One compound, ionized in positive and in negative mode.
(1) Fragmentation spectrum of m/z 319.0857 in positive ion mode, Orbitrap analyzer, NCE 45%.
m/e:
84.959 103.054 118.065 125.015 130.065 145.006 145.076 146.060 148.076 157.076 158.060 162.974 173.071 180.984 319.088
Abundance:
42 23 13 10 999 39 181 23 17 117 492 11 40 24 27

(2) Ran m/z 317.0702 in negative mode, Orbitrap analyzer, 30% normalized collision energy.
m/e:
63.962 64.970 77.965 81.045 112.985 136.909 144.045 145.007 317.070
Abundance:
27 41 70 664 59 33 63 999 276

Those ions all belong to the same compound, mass 318.0784 from 319.0857 as [M+H]+, 318.0775 from 317.0702 as [M-H]-.
Formula: C14H14N4O3S
Give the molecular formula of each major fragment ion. from the [M-H]- precursor, 81.045 C4H5N2-; 77.965 NO2S-; 64.970 HO2S-
Compound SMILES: Cn1cc(S(=O)(=O)NCc2cccnc2-c2ccco2)cn1
